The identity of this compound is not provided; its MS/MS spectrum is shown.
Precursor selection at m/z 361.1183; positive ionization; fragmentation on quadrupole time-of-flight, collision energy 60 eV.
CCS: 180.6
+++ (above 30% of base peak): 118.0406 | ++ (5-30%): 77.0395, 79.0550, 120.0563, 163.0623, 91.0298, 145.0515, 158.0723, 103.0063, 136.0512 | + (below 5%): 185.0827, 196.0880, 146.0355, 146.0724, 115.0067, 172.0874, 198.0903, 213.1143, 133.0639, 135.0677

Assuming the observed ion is [M+H]+, M is 361.1183 - 1.0073 = 360.1110 Da.
Elemental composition C16H17ClN6O2 (+2.4 ppm, RDBE 11), picked from 109 formulas within 10 ppm.
Product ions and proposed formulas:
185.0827 C10H9N4+, loss of C6H9ClN2O2
163.0623 C7H7N4O+, loss of C9H11ClN2O
145.0515 C7H5N4+, loss of C9H13ClN2O2
120.0563 C6H6N3+, loss of C10H12ClN3O2
118.0406 C6H4N3+, loss of C10H14ClN3O2
103.0063 C3H4ClN2+, loss of C13H14N4O2
91.0298 C5H3N2+, loss of C11H15ClN4O2
79.0550 C6H7+, loss of C10H11ClN6O2
77.0395 C6H5+, loss of C10H13ClN6O2
Fragments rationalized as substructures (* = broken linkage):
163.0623 *NC(=O)c1ccn2ccnc2n1
120.0563 *c1ccn2ccnc2n1
118.0406 *c1ccn2ccnc2n1
103.0063 *n1cc(Cl)cn1
Annotation: C1C(Cn2cc(Cl)cn2)CC(O)C1NC(=O)c1ccn2ccnc2n1, C16H17ClN6O2
